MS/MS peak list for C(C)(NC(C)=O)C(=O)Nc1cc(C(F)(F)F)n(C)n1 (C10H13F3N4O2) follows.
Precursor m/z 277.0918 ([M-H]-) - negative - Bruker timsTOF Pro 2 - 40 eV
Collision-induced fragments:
# Intense [above 30% of base peak]
235.0813 [C8H10F3N4O-], 176.0078 [C5HF3N3O-], 149.0205
# Moderate [5-30%]
164.0441 [C5H5F3N3-]
# Faint [below 5%]
120.0064 [C4HF3N-], 116.0320 [C5H4F2N-], 99.9994
